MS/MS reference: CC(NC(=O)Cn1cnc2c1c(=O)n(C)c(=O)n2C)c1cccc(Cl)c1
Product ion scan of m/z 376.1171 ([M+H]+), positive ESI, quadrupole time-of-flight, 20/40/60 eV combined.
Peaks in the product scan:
77.0391	29
103.0553	156
124.0514	129
139.0317	306
151.0314	35
181.0730	334
238.0954	35
376.1172	999
CCS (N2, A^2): 179.0
